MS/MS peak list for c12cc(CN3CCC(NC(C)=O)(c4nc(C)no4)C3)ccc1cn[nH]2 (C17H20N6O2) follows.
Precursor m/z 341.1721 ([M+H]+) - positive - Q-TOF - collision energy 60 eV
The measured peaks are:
131.061; 100 <C8H7N2+>
77.039; 30 <C6H5+>
103.055; 12
104.051; 12
85.077; 5
102.047; 3
Ion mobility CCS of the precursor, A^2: 184.9
